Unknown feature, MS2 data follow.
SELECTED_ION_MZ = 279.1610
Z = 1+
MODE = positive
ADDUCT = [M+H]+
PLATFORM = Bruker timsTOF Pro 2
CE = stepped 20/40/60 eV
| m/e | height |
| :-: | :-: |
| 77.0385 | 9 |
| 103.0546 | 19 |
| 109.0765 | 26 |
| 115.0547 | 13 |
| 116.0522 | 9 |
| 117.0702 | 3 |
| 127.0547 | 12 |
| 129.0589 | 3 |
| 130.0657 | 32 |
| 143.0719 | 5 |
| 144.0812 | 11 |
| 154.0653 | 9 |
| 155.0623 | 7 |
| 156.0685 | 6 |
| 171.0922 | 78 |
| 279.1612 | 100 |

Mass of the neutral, [M+H]+ basis: 279.1610 - 1.0073 = 278.1537 Da
Mass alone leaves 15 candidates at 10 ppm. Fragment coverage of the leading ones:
C14H19FN4O -2.0 ppm, 90%
C17H18N4 +2.1 ppm, 90%
C7H16F2N10 +3.5 ppm, 90%
C9H22N6O2S +4.4 ppm, 51%
Tie-break: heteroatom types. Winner C17H18N4 (+2.1 ppm, RDBE 11); runner-up C7H16F2N10 needs more element kinds.
MS2 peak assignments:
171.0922 C11H11N2+, loss of C6H8N2
156.0685 C10H8N2+, loss of C7H11N2
155.0623 C10H7N2+, loss of C7H12N2
154.0653 C11H8N+, loss of C6H11N3
109.0765 C6H9N2+, loss of C11H10N2
77.0385 C6H5+, loss of C11H14N4; phenyl
Structural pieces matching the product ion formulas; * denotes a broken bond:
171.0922 *Cc1cn(C)nc1-c1ccccc1
156.0685 *c1cn(C)nc1-c1ccccc1
155.0623 *c1cn(C)nc1-c1ccccc1
109.0765 *Nc1cnccc1C
Conclusion: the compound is Cc1ccncc1NCc1cn(C)nc1-c1ccccc1, formula C17H18N4.
